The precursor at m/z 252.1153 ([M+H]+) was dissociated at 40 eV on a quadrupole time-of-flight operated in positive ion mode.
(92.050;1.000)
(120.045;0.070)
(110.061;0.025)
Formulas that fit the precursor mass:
C10H19FNO3P (-2.5 ppm), C12H14FN3O2 (+4.1 ppm), C7H15ClFN7 (+7.5 ppm); 11 CHNOPSFCl formulas within 10 ppm
Anyone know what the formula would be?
C12H14FN3O2
Main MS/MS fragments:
120.045 C7H6NO+
Which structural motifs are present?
amide; pyridine; pyrrolidine
Q: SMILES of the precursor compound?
Cc1cccc(C(=O)N2CC(F)CC2C(N)=O)n1
